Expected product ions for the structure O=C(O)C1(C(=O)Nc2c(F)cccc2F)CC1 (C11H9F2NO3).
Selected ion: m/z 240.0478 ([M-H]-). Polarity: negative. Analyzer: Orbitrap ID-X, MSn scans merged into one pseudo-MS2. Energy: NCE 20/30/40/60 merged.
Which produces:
High (>30%): [88.0191, 128.0315, 148.0564, 176.0512]
Mid (5-30%): [41.9983, 50.0034, 74.0034, 108.0253, 113.0395, 128.0503, 133.0456, 134.0409, 136.0201, 147.0486, 240.0471]
Low (<5%): [61.0081, 114.0347, 116.0140, 127.0425]
